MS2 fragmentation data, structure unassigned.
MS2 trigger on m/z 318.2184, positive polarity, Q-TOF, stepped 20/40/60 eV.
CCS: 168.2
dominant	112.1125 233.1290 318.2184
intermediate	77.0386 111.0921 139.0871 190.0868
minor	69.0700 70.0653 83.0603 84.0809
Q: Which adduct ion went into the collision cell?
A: [M+H]+
Q: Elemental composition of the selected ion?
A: C18H28N3O2+
Q: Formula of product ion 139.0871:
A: C7H11N2O+
Q: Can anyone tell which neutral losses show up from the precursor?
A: C5H11N (piperidine) to 233.1290
Q: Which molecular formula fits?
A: C18H27N3O2
Q: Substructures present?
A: tertiary amine; carbamate; benzene ring; piperidine; piperazine
Q: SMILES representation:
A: O=C(Oc1ccccc1)N1CCN(CCN2CCCCC2)CC1
Q: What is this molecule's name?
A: phenyl 4-[2-(piperidin-1-yl)ethyl]piperazine-1-carboxylate
